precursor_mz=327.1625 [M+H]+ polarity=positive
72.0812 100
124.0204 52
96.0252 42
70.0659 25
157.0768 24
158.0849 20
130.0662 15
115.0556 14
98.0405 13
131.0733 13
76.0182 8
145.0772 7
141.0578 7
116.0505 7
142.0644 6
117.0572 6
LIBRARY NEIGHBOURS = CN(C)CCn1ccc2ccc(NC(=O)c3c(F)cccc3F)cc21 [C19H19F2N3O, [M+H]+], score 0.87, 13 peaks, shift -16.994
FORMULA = C18H19FN4O
PRECURSOR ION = C18H20FN4O+
SMILES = CN(C)CCn1ccc2ccc(NC(=O)c3ccncc3F)cc21
INSTRUMENT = Bruker timsTOF Pro 2
COLLISION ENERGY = 60 eV
CCS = 174.6
